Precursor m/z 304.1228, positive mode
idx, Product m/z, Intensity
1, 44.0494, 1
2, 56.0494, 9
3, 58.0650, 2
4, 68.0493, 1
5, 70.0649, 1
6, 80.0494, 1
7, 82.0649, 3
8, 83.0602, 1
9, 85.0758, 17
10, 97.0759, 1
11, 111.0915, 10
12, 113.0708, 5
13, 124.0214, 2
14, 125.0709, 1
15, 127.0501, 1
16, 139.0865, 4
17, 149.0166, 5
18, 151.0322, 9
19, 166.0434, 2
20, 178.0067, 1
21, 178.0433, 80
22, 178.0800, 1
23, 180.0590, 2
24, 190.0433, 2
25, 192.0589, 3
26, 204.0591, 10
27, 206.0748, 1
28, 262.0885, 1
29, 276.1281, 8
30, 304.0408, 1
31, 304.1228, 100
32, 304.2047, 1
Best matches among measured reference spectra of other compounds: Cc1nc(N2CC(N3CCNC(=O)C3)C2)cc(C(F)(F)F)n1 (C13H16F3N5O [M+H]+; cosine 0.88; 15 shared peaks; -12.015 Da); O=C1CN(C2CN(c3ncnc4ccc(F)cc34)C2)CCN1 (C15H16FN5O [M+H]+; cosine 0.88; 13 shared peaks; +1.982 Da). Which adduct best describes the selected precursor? [M+H]+. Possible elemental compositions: C14H17N5OS (+0.5 ppm), C11H24ClFNO3P (-3.7 ppm), C9H12F3N9 (-4.1 ppm); 20 CHNOPSFCl formulas within 5 ppm. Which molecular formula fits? C14H17N5OS. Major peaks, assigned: 204.0591 C10H10N3S+; 178.0433 C8H8N3S+; 85.0758 C4H9N2+. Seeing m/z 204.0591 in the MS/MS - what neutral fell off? C4H8N2O. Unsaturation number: 9. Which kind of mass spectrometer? Orbitrap ID-X. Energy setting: merged NCE 20/45/60.
